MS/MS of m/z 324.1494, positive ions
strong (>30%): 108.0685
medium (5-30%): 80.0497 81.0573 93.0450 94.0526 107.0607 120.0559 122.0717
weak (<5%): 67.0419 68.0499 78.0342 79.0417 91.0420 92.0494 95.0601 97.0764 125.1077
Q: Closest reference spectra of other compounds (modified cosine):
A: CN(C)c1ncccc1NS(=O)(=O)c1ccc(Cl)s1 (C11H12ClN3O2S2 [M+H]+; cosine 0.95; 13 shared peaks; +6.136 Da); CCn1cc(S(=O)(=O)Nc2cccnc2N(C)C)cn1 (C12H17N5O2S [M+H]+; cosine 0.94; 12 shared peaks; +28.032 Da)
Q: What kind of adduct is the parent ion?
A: [M+H]+
Q: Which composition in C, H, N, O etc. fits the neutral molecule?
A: C14H21N5O2S
Q: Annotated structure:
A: C(C)n1nc(C)c(S(=O)(=O)Nc2cccnc2N(C)C)c1C
Q: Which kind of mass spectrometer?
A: Bruker timsTOF Pro 2
Q: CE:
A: 60 eV
Q: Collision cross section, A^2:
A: 172.1
